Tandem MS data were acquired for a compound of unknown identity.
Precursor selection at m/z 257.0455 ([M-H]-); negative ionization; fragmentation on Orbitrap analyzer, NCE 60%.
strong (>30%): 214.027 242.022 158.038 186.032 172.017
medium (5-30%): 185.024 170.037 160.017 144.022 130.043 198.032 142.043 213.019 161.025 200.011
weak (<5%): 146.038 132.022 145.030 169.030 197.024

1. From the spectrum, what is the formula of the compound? C14H10O5
2. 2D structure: COc1cc(O)cc2oc3cc(O)ccc3c(=O)c12
